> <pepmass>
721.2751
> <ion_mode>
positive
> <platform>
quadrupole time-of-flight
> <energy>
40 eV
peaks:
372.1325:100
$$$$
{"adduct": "[2M+Na]+", "neutral_mass": "349.1426", "formula": "C20H19N3O3", "fragments": "372.1325 C20H19N3NaO3+"}
